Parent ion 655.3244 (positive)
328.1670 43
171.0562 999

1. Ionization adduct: [2M+H]+
2. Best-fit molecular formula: C18H21N3O3
3. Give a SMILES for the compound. O=C(O)CCC1CCCN(C(=O)c2ccc(-n3cccn3)cc2)C1
4. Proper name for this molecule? 3-{1-[4-(1H-pyrazol-1-yl)benzoyl]piperidin-3-yl}propanoic acid
5. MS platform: Bruker timsTOF Pro 2
6. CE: 60 eV
7. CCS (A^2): 243.8
